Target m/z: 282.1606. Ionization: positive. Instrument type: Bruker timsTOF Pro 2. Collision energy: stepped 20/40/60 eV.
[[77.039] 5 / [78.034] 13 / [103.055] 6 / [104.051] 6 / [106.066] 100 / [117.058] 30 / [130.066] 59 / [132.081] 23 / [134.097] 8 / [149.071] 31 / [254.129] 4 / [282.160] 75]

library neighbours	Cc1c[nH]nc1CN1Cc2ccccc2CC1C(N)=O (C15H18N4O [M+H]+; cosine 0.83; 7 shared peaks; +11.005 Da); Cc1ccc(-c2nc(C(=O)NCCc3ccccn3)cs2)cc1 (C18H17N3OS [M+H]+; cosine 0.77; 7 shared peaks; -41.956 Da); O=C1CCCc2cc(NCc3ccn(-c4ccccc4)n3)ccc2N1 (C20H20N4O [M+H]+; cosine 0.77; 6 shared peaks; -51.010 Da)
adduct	[M+H]+
formula	C17H19N3O
groups	amide; pyridine
smiles	O=C(NCCc1ccccn1)C1(c2ccncc2)CCC1
